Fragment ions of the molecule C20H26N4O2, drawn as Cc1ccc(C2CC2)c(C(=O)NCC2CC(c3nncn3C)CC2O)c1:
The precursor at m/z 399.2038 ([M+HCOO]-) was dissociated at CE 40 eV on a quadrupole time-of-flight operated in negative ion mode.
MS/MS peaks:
# dominant, over 30%
174.092 / 353.200
# intermediate, 5 to 30%
178.101 / 335.187
# minor, up to 5%
178.095 / 354.196
CCS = 196.9
